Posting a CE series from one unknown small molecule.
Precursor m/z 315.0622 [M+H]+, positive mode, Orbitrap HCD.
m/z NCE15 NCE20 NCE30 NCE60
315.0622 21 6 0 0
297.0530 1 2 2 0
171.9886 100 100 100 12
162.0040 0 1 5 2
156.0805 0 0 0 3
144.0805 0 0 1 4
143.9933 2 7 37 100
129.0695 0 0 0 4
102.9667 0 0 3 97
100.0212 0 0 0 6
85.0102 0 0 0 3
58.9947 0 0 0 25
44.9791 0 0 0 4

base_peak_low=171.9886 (C6H6NOS2+); base_peak_high=143.9933 (C5H6NS2+)
Assign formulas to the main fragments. 171.9886 C6H6NOS2+; 143.9933 C5H6NS2+; 58.9947 C2H3S+
From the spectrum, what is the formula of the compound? C16H14N2OS2
Give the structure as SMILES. Cc1csc(SCC(=O)Nc2ccc3ccccc3c2)n1
